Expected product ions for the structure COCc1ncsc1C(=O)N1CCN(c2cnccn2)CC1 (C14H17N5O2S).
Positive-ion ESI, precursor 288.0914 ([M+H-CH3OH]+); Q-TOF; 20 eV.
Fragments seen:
s above 30% of base peak: 288.0919, 126.0013 | m 5-30%: 189.0781, 162.0906, 148.0871, 167.0273 | w below 5%: 149.0829, 161.0831
